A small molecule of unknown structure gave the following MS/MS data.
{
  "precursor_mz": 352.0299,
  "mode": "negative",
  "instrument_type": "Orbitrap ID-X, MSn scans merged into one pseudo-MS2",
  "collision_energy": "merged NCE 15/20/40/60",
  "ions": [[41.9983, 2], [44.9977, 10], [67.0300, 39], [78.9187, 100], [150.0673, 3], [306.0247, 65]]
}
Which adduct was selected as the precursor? [M+HCOO]-. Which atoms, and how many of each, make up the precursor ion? C14H15BrN3O3-. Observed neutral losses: CH2O2 (formic acid from the adduct) to 306.0247. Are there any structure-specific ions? 78.9187 = bromide; 41.9983 = cyanate. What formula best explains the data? C13H14BrN3O. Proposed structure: c1cncn1CCCNC(=O)c1cccc(Br)c1.
